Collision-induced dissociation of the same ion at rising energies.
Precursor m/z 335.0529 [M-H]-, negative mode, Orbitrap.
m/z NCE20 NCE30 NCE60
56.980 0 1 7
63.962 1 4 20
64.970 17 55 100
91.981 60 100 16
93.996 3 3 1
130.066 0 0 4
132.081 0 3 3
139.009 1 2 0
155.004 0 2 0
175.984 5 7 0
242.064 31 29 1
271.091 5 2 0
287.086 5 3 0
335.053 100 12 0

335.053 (C15H15N2O3S2-) is most intense at low collision energy but is overtaken by 64.970 (HO2S-) at high collision energy.
Write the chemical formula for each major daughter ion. 242.064 C14H12NOS-; 91.981 CH2NO2S-; 64.970 HO2S-; 63.962 O2S-
Provide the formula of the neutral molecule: C15H16N2O3S2
Suggested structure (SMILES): CNS(=O)(=O)c1csc(C(=O)N2CCc3cccc(C)c32)c1
